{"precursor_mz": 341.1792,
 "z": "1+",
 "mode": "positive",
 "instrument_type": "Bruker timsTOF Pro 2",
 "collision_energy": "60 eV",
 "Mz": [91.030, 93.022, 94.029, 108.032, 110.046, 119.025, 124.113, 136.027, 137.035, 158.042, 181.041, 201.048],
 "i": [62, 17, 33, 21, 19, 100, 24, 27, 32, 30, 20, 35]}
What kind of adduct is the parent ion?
[M+H]+
Molecular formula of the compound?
C16H22F2N4O2
Compound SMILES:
O=C(Nc1cccc(OCC(F)F)n1)NC1CCN(C2CC2)CC1
